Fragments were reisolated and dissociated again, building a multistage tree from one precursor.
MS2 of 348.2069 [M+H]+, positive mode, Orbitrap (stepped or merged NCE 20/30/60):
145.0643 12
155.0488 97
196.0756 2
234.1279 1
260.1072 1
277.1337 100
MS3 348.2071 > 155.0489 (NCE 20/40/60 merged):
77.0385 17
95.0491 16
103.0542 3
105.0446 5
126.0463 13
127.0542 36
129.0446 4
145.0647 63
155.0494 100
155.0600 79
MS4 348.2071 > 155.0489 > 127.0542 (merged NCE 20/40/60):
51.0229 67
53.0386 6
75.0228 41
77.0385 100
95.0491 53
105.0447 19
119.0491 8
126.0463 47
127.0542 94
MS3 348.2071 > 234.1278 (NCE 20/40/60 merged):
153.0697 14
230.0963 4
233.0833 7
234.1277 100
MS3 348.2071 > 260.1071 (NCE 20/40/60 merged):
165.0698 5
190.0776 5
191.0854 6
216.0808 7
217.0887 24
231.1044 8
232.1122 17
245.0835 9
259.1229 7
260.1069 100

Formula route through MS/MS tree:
C22H26N3O+ -(C11H19N3)-> C11H7O+ -(CO)-> C10H7+
C22H26N3O+ -(C4H12N2)-> C18H14NO+
{"formula": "C22H25N3O", "smiles": "c1(C(CNC(=O)c2ccc3ccccc3c2)N2CCCC2)cccn1C"}
